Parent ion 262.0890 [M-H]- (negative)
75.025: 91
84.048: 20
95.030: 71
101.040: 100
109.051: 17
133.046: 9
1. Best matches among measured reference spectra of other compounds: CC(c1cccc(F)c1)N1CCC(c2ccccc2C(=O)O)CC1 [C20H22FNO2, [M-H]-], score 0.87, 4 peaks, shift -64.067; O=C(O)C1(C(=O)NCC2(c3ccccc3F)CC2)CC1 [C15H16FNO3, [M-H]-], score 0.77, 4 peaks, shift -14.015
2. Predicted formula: C14H14FNO3
3. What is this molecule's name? 1-{[2-(3-fluorophenyl)cyclopropyl]carbamoyl}cyclopropane-1-carboxylic acid
4. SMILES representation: c1(C2CC2NC(=O)C2(C(=O)O)CC2)cccc(F)c1
5. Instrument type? Bruker timsTOF Pro 2
6. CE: 60 eV
7. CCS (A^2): 166.4
